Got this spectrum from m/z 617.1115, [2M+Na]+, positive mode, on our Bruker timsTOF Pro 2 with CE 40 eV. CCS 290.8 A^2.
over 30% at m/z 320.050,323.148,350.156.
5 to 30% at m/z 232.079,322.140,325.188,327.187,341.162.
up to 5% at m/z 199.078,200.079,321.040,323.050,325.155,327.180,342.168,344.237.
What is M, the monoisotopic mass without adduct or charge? 297.0606
Determine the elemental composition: C12H15N3O2S2
SMILES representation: CC(C)(C)c1ccc(S(=O)(=O)Nc2nncs2)cc1
